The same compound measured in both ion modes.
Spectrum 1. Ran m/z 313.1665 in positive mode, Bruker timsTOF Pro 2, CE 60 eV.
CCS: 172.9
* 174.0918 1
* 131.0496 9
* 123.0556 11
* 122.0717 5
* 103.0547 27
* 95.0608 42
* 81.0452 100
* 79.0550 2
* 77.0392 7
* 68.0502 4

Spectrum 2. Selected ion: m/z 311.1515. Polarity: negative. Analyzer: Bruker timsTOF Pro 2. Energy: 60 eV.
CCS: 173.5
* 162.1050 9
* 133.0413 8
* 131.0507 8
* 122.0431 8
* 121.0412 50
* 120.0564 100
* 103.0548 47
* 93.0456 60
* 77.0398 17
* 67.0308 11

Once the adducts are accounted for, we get 312.1592 from 313.1665 as [M+H]+, 312.1588 from 311.1515 as [M-H]-.
formula	C17H20N4O2
fragments	from the [M+H]+ precursor, 131.0496 C9H7O+; 123.0556 C6H7N2O+; 103.0547 C8H7+; 95.0608 C5H7N2+; 81.0452 C4H5N2+
smiles	O=C1CC(c2ccccc2)N(C(=O)CCc2c[nH]cn2)CCN1
name	1-[3-(1H-imidazol-4-yl)propanoyl]-7-phenyl-1,4-diazepan-5-one
